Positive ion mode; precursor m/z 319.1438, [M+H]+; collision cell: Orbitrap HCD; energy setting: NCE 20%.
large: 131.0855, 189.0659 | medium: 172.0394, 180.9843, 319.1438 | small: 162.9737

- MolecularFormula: C20H18N2O2
- What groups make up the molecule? amide; benzene ring; pyridine
- Tentative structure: CC1Cc2ccccc2C1NC(=O)c1c[nH]c(=O)c2ccccc12
